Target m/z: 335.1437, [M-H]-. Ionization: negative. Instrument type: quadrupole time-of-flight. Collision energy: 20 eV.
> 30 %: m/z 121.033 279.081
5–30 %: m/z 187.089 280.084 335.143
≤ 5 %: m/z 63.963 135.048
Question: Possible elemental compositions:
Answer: C17H24N2O3S (+0.6 ppm), C15H26F2N2S2 (+1.3 ppm), C8H23F2N6O4P (+6.9 ppm); 50 CHNOPSFCl formulas within 10 ppm
Question: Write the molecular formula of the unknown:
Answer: C17H24N2O3S
Question: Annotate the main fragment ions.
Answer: 279.081 C13H15N2O3S-, 187.089 C11H11N2O-, 135.048 C5H11O2S-, 121.033 C4H9O2S-, 63.963 O2S-
Question: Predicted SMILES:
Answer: CC(C)(C)S(=O)(=O)CCNC(=O)CCn1ccc2ccccc21
